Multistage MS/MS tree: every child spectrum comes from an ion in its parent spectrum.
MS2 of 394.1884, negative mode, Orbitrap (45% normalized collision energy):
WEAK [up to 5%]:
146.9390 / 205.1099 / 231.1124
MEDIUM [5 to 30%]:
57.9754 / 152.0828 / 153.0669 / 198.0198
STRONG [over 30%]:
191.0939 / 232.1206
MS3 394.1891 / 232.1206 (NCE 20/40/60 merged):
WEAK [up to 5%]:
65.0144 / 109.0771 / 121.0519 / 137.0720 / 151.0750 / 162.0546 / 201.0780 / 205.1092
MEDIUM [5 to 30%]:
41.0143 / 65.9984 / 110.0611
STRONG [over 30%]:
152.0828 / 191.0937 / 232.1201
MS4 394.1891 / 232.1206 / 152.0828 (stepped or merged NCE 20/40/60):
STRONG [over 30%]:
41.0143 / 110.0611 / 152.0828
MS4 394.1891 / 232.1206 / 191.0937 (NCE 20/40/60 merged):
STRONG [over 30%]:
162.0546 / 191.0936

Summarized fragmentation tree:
C21H24N5O3-, minus C10H10O2 gives C11H14N5O-, minus C4H4N2 gives C7H10N3O-
C21H24N5O3-, minus C10H10O2 gives C11H14N5O-, minus C2H3N gives C9H11N4O-
adduct: [M-H]-
formula: C21H25N5O3
smiles: c1c(CCC)[nH]c(-n2nc(C)cc2NC(=O)CCc2ccc(OC)cc2)nc1=O
